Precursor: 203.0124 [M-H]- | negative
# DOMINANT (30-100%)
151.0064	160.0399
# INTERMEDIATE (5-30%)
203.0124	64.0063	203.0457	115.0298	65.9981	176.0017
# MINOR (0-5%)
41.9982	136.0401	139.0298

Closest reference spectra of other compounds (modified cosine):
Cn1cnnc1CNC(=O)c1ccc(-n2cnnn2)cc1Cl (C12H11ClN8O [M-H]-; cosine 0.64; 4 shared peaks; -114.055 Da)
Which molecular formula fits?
C9H5ClN4
Top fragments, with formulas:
176.0017 C8H3ClN3-; 151.0064 C7H4ClN2-; 115.0298 C7H3N2-
What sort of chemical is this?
Phenylhydrazines
Please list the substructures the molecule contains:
aniline nitrogen, nitrile, benzene ring, aryl chloride
Compound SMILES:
N#CC(C#N)=NNc1cccc(Cl)c1
What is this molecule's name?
cccp
MS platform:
Orbitrap ID-X
CE:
30% (normalized)
